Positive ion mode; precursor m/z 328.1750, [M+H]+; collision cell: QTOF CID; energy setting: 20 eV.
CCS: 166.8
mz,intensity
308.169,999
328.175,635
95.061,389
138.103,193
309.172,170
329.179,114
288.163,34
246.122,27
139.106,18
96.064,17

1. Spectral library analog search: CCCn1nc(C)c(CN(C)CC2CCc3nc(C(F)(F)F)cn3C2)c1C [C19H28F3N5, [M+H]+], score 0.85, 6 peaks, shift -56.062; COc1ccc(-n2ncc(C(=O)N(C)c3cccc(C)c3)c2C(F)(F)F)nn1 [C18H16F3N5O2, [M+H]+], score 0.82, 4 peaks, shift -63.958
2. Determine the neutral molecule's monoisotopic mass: 327.1671
3. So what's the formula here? C15H20F3N5
4. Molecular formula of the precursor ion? C15H21F3N5+
5. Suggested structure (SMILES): CN(Cc1cnn(C)c1)CC1CCc2nc(C(F)(F)F)cn2C1
